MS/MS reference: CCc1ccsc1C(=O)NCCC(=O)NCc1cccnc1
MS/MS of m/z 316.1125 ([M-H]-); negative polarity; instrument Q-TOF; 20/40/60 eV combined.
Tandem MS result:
- intense: 316.1134; 204.0786; 161.0723
- moderate: 154.0332; 111.0272; 106.0664
- faint: 149.0728; 78.0354
CCS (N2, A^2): 174.6
